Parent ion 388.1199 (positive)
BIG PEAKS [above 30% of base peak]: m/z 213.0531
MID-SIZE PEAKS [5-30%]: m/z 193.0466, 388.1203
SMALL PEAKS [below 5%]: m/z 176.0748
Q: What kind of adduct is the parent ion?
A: [M+H]+
Q: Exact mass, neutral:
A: 387.1116
Q: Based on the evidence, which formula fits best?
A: C18H20F3NO3S
Q: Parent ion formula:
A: C18H21F3NO3S+
Q: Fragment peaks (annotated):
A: 213.0531 C11H8F3O+, 176.0748 C7H14NO2S+
Q: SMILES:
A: C1CC1N(C(=O)C1CC1c1ccccc1C(F)(F)F)C1CCS(=O)(=O)C1
Q: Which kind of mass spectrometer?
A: Bruker timsTOF Pro 2
Q: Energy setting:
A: 20 eV
Q: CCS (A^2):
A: 180.3
